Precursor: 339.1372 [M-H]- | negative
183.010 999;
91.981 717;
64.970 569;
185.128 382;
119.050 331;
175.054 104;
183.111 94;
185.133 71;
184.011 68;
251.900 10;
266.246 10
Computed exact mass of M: 340.1457
Formulas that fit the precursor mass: C13H22F2N2O6 (-0.3 ppm), C11H25ClN6O2S (-1.0 ppm), C14H26F2N2OS2 (-2.9 ppm), C16H24N2O4S (-3.5 ppm), C16H22ClFN4O (-6.3 ppm); 59 CHNOPSFCl formulas within 10 ppm
State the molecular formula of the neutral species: C16H24N2O4S
What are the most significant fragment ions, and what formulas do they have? 185.128 C9H17N2O2-, 91.981 CH2NO2S-, 64.970 HO2S-
Compound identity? 2-(4-phenylmethanesulfonylpiperazin-1-yl)pentanoic acid
Structural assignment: CCCC(C(=O)O)N1CCN(S(=O)(=O)Cc2ccccc2)CC1
Which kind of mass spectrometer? Bruker timsTOF Pro 2
Energy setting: 60 eV
CCS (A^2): 188.4
